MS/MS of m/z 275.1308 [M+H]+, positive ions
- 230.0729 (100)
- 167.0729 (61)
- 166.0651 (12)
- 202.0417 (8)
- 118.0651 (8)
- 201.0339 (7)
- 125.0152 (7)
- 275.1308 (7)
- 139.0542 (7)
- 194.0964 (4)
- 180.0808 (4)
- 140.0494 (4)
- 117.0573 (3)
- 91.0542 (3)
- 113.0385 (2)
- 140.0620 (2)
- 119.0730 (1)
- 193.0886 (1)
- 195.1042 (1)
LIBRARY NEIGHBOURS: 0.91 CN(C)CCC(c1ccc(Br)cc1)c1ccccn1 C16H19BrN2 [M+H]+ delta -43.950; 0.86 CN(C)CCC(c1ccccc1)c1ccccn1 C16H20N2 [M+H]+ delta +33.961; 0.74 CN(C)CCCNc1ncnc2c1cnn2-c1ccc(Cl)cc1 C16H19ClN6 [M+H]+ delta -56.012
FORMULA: C16H19ClN2
PRECURSOR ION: C16H20ClN2+
CLASS: Pheniramines
GROUPS: tertiary amine, benzene ring, pyridine, aryl chloride
SMILES: CN(C)CCC(c1ccc(Cl)cc1)c1ccccn1
NAME: Dexchlorpheniramine
INSTRUMENT: Orbitrap ID-X, MSn scans merged into one pseudo-MS2
COLLISION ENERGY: merged NCE 15/20/40/60
